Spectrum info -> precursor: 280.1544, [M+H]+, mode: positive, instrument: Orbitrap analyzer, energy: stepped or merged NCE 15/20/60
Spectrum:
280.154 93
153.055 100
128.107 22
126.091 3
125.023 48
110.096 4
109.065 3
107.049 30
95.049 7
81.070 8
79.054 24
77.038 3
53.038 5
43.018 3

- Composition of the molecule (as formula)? C15H21NO4
- Tentative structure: CCc1oc(C(=O)O)cc1CN1CCCC2OCCC21
- Name: rac-4-{[(3aR,7aR)-octahydrofuro[3,2-b]pyridin-4-yl]methyl}-5-ethylfuran-2-carboxylic acid
